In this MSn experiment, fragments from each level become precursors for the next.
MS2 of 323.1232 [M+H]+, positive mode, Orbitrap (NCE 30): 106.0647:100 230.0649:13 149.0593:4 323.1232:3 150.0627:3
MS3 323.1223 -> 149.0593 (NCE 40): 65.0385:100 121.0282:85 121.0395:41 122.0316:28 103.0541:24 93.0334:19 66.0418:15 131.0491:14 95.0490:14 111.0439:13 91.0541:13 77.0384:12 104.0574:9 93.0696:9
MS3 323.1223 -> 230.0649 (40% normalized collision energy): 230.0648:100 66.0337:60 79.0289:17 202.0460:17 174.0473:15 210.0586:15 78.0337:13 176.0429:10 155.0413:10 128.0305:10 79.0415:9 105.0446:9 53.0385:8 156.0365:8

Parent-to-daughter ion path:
C14H14F3N6+ -(C6H7N)-> C8H7F3N5+
1. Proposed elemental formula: C14H13F3N6
2. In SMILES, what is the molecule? CN(CCc1ccncc1)c1ccc2nnc(C(F)(F)F)n2n1
